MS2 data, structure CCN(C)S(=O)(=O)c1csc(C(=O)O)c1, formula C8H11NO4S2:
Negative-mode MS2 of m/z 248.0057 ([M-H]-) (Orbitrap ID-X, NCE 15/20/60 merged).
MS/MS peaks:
204.0149/1.00 82.9955/0.43
146.9574/0.13 64.9697/0.10
63.9619/0.10 248.0049/0.05
80.9799/0.05 56.9799/0.04
175.9838/0.03 91.9806/0.03
81.9878/0.02
